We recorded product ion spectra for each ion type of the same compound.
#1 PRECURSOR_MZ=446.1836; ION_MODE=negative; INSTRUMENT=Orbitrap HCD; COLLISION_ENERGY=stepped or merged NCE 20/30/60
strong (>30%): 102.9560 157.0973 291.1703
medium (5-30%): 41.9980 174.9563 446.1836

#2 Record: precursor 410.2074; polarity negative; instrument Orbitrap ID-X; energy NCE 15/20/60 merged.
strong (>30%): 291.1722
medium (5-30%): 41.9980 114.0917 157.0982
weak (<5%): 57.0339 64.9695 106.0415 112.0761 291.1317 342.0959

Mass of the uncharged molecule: 411.2142 from 446.1836 as [M+Cl]-, 411.2147 from 410.2074 as [M-H]-.
formula	C23H29N3O4
fragments	from the [M+Cl]- precursor, 291.1703 C16H23N2O3-, 157.0973 C7H13N2O2-, 41.9980 CNO-
smiles	COc1ccc(CCNC(=O)NC2CCCC(OC(=O)Nc3ccccc3)C2)cc1
